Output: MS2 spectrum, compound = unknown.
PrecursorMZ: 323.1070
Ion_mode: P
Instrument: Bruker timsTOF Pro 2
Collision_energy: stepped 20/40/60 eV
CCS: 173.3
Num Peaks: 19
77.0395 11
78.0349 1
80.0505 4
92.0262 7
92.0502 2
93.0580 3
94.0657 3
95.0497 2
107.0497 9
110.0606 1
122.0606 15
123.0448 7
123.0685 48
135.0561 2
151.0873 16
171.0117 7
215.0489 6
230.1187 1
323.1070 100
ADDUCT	[M+H]+
FORMULA	C15H18N2O4S
SMILES	COc1ccc(S(=O)(=O)N(C)Cc2cc(OC)ccn2)cc1
